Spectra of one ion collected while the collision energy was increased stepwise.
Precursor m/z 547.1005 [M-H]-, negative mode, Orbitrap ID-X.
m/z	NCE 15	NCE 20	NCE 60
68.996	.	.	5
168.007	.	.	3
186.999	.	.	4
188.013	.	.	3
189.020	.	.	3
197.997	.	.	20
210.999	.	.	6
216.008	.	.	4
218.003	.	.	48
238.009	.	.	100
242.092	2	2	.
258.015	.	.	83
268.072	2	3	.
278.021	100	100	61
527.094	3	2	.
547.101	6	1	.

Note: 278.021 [C9H4F8N-] is the top peak at low CE, replaced by 238.009 [C9H2F6N-] once the energy is high.
FRAGMENTS	278.021 C9H4F8N-; 258.015 C9H3F7N-; 238.009 C9H2F6N-; 218.003 C9HF5N-
FORMULA	C23H16F8N4O3
SMILES	CNC(=O)c1cc(Oc2ccc(NC(=O)Nc3cc(C(F)(C(F)(F)F)C(F)(F)F)ccc3F)cc2)ccn1
NAME	APS6-45
